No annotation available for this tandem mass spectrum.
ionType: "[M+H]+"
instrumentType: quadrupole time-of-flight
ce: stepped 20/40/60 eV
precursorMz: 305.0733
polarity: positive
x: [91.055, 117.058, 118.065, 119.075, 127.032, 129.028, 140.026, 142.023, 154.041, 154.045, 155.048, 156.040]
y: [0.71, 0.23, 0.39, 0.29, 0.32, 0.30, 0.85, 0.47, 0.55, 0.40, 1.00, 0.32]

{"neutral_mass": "304.0648", "diagnostic_ions": "91.055 = benzyl/tropylium", "formula": "C12H17ClN2O3S", "rdbe": "5", "smiles": "CCc1ccc(NS(=O)(=O)N2CCOCC2)cc1Cl"}
